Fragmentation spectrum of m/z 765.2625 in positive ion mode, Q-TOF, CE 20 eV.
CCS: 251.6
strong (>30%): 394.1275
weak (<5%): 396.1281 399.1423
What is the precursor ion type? [2M+Na]+. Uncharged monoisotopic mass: 371.1369. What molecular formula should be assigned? C20H21NO6.
